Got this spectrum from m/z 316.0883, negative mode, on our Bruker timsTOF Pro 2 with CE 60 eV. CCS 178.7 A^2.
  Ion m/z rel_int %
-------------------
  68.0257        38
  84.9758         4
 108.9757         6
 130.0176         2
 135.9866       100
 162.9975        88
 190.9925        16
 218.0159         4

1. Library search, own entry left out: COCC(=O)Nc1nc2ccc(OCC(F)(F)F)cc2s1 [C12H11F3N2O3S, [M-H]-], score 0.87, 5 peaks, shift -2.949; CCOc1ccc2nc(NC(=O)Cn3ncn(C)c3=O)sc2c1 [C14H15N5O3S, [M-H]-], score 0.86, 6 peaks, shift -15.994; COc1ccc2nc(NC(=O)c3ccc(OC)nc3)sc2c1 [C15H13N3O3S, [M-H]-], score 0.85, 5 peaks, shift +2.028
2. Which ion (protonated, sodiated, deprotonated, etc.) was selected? [M-H]-
3. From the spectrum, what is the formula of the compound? C14H15N5O2S
4. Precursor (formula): C14H14N5O2S-
5. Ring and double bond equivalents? 10
6. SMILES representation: c1cc2nc(NC(=O)CCn3cncn3)sc2cc1OCC
7. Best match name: N-(6-ethoxy-1,3-benzothiazol-2-yl)-3-(1H-1,2,4-triazol-1-yl)propanamide
